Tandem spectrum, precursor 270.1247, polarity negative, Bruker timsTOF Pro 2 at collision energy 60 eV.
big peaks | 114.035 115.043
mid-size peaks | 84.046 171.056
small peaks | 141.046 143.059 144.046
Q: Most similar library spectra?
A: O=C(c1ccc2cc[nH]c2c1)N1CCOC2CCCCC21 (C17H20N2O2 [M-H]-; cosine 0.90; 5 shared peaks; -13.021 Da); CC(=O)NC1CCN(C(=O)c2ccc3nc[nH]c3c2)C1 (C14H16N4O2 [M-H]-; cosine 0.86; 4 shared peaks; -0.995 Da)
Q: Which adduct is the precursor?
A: [M-H]-
Q: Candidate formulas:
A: C15H17N3O2 (-0.4 ppm), C7H19ClFN7O (-1.4 ppm), C8H22FN5S2 (+7.0 ppm), C8H22N3O5P (+8.4 ppm); 20 CHNOPSFCl formulas within 10 ppm
Q: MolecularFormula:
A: C15H17N3O2
Q: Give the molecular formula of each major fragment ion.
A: 171.056 C10H7N2O-; 141.046 C9H5N2-; 115.043 C8H5N-; 114.035 C8H4N-; 84.046 C4H6NO-
Q: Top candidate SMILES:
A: CC1CN(C(=O)c2ccc3cc[nH]c3c2)CC1C(N)=O
Q: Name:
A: (3S,4S)-1-(1H-indole-6-carbonyl)-4-methylpyrrolidine-3-carboxamide
